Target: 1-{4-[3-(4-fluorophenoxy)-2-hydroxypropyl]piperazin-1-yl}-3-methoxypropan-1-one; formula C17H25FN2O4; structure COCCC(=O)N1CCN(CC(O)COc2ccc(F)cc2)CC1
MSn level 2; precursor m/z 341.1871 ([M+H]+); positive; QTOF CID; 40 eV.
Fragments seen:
major (over 30%) | 99.0917 [C5H11N2+] 125.1075 [C7H13N2+] 255.1507 [C13H20FN2O2+]
moderate (5 to 30%) | 84.0683 [C4H8N2+] 97.0758 [C5H9N2+] 98.0600 [C5H8NO+] 123.0606 [C8H8F+] 124.0759 [C7H10NO+] 125.0399 [C7H6FO+] 143.1183 [C7H15N2O+] 151.0562 [C9H8FO+] 156.1021 [C8H14NO2+] 212.1089 [C11H15FNO2+] 237.1401 [C13H18FN2O+] 266.1187 [C14H17FNO3+] 298.1462 [C15H21FNO4+]
